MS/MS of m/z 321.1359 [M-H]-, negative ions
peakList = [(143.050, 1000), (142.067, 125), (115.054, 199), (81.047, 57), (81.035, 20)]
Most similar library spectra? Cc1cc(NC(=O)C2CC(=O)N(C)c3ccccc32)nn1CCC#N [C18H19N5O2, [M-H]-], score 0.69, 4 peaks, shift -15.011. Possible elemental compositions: C18H18N4O2 (+0.6 ppm), C18H26OS2 (+2.1 ppm), C14H26O6S (-5.7 ppm), C12H23ClN4O4 (+7.4 ppm), C14H14N10 (+9.0 ppm); 38 CHNOPSFCl formulas within 10 ppm. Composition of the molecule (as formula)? C18H18N4O2. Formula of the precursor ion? C18H17N4O2-. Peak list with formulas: 143.050 C10H7O-; 115.054 C9H7-. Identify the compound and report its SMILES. O=C(COc1ccc2ccccc2c1)NCc1nncn1C1CC1. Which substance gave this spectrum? N-[(4-cyclopropyl-4H-1,2,4-triazol-3-yl)methyl]-2-(naphthalen-2-yloxy)acetamide. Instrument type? Bruker timsTOF Pro 2. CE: 60 eV. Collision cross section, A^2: 175.5.
